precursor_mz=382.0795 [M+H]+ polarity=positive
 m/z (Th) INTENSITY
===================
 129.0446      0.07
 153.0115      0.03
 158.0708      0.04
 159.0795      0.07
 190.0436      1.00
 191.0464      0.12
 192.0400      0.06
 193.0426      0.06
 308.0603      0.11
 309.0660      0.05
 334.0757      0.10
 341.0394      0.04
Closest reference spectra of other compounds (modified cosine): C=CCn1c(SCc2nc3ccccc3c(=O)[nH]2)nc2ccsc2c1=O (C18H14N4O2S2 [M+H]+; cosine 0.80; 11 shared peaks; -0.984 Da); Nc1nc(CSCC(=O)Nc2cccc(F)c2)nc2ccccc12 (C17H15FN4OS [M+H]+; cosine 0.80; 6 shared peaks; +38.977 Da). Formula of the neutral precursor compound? C18H15N5OS2. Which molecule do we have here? 2-{[(4-aminoquinazolin-2-yl)methyl]sulfanyl}-3-(prop-2-en-1-yl)-3H,4H-thieno[3,2-d]pyrimidin-4-one. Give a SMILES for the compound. C=CCn1c(SCc2nc(N)c3ccccc3n2)nc2ccsc2c1=O. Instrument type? Bruker timsTOF Pro 2. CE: 40 eV. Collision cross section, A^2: 186.4.
